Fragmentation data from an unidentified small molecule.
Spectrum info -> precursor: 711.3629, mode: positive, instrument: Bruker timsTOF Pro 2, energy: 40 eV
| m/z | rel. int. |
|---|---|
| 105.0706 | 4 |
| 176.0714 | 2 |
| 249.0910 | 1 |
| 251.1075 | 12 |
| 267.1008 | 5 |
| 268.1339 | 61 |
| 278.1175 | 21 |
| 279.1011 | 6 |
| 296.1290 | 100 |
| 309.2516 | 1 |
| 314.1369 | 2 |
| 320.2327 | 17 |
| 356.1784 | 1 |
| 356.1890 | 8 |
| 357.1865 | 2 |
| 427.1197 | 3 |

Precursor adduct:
[2M+H]+
Elemental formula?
C21H25NO4
Name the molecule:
2-(2,3-dihydro-1,4-benzodioxin-6-yl)-N-({3-[(propan-2-yloxy)methyl]phenyl}methyl)acetamide
Give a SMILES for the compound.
CC(C)OCc1cccc(CNC(=O)Cc2ccc3c(c2)OCCO3)c1
